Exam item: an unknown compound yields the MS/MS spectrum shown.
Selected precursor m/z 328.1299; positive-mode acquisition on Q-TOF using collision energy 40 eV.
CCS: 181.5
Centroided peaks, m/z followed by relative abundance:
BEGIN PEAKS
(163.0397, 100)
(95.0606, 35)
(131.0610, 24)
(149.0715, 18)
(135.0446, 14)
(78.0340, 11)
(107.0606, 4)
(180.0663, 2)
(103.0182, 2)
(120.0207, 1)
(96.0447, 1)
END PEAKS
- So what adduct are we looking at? [M+H]+
- What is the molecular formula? C17H17N3O4
- Proposed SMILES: COC(=O)c1cccc(C(=O)NCCC(=O)Nc2ccccn2)c1
